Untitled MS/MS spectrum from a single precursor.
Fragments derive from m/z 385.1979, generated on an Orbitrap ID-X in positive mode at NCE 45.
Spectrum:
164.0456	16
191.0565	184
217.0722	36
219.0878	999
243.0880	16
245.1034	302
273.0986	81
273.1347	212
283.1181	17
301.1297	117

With [M+H]+ as the ion type, we get M = 385.1979 - 1.0073 = 384.1906.
42 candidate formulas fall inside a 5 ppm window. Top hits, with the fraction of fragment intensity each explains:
C16H28ClF3N4O +0.6 ppm, 100%
C19H24N6O3 -1.0 ppm, 100%
C14H25ClN10O +1.3 ppm, 100%
Equal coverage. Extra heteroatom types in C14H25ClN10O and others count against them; C19H24N6O3 stands (-1.0 ppm, RDBE 11).
Fragment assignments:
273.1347 C14H17N4O2+, loss of C5H8N2O
245.1034 C12H13N4O2+, loss of C7H12N2O
219.0878 C10H11N4O2+, loss of C9H14N2O
217.0722 C10H9N4O2+, loss of C9H16N2O
191.0565 C8H7N4O2+, loss of C11H18N2O
So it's CCn1c(N2CCC(c3nc(C(C)C)no3)CC2)nc2cc(C(=O)O)cnc21, which fits C19H24N6O3.
